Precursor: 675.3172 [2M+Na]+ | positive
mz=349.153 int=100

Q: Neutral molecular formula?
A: C19H22N2O3
Q: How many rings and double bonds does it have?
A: 10
Q: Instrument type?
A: Bruker timsTOF Pro 2
Q: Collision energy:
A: 40 eV
Q: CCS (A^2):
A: 252.5
